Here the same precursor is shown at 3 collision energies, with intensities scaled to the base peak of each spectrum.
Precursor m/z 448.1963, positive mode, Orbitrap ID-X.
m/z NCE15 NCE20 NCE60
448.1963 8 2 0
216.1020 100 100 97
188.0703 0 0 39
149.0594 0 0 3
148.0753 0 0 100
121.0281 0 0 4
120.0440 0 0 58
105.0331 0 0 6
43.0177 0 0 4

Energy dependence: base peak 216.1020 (C13H14NO2+) at low CE -> 148.0753 (C9H10NO+) at high CE.
1. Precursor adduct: [M+H]+
2. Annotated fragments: 216.1020 C13H14NO2+, 188.0703 C11H10NO2+, 148.0753 C9H10NO+, 120.0440 C7H6NO+
3. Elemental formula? C24H25N5O4
4. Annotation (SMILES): CCOc1ccc(-c2nc(Cn3nnc(C(=O)Nc4ccccc4OC)c3C)c(C)o2)cc1
